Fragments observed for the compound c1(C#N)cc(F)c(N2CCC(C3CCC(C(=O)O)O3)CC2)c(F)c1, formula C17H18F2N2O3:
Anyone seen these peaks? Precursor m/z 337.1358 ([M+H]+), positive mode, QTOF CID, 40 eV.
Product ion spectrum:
337.137 5 C17H19F2N2O3+
291.131 9 C16H17F2N2O+
273.120 4 C16H15F2N2+
193.058 12 C10H7F2N2+
181.058 14 C9H7F2N2+
167.042 100 C8H5F2N2+
165.027 14 C8H3F2N2+
Ion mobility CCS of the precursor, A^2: 170.0
